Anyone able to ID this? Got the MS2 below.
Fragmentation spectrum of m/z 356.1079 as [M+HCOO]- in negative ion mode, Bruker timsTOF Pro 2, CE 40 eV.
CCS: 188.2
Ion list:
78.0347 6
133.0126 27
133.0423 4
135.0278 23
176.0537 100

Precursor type [M+HCOO]-; M(neutral) = 356.1079 - 44.9982 = 311.1097 Da.
formula_candidates=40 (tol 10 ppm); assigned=C17H17N3OS; error=+1.5 ppm; rdbe=11
Key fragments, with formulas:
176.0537 C10H10NS-, loss of C8H8N2O3
135.0278 C8H7S-, loss of C10H11N3O3
133.0423 C7H5N2O-, loss of C11H13NO2S
133.0126 C8H5S-, loss of C10H13N3O3
78.0347 C5H4N-, loss of C13H14N2O3S
Note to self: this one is CC(NC(=O)NCc1ccncc1)c1csc2ccccc12, C17H17N3OS.
Configuration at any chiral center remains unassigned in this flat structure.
